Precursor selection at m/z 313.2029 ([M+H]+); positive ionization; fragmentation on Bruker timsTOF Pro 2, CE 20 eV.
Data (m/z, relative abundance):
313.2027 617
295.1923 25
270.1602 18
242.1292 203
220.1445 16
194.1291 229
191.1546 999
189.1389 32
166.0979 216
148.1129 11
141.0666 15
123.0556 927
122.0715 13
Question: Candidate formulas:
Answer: C18H24N4O (+2.0 ppm), C17H29ClN2O (-3.9 ppm), C10H28N6O3S (+4.0 ppm), C11H21FN10 (+6.9 ppm), C13H30FN2O3P (-7.0 ppm); 20 CHNOPSFCl formulas within 10 ppm
Question: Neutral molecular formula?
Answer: C18H24N4O
Question: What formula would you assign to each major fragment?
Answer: 194.1291 C10H16N3O+; 191.1546 C12H19N2+; 123.0556 C6H7N2O+
Question: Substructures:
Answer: amide; aniline nitrogen; benzene ring; piperazine; imidazole
Question: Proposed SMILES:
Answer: CCC1CN(c2ccccc2)CCN1C(=O)c1nc(C)[nH]c1C
